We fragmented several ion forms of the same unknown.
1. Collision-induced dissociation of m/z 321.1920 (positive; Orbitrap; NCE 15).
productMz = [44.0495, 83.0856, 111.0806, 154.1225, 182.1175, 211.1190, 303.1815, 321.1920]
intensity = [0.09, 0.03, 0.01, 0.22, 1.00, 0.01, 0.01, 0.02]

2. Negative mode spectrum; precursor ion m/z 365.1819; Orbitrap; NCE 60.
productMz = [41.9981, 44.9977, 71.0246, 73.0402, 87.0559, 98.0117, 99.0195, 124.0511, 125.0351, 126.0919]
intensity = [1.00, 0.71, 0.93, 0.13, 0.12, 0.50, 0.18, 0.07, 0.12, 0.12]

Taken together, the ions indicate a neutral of 320.1847 from 321.1920 as [M+H]+, 320.1837 from 365.1819 as [M+HCOO]-.
FORMULA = C16H24N4O3
FRAGMENTS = from the [M+HCOO]- precursor, 126.0919 C7H12NO-, 125.0351 C5H5N2O2-, 87.0559 C3H7N2O-, 71.0246 C2H3N2O-, 41.9981 CNO-
SMILES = C1CCCC(C(=O)NC(C)C(=O)NCc2nc(C3CC3)no2)C1
